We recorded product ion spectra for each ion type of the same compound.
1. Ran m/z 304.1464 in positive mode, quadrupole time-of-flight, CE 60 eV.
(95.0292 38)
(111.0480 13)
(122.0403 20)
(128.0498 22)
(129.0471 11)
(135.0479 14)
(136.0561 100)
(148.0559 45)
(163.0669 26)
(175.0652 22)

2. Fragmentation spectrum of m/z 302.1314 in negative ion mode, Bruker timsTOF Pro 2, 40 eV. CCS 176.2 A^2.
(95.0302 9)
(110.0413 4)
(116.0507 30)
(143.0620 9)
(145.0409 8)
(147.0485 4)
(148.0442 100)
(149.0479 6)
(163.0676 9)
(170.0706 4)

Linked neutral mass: 303.1391 from 304.1464 as [M+H]+; 303.1387 from 302.1314 as [M-H]-
FORMULA	C16H18FN3O2
FRAGMENTS	from the [M-H]- precursor, 170.0706 C10H8N3-; 163.0676 C9H8FN2-; 143.0620 C9H7N2-; 95.0302 C6H4F-
SMILES	Cc1c(NC(=O)C(O)C2CCC2)cnn1-c1ccccc1F
